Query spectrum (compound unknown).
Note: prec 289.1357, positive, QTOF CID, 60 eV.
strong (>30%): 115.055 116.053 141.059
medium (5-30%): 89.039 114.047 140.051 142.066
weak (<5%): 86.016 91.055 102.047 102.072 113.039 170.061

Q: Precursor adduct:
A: [M+H]+
Q: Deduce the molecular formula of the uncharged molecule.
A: C16H17FN2O2
Q: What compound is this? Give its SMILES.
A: C1(CO)CC(F)CN1C(=O)c1ccc(C2(C#N)CC2)cc1
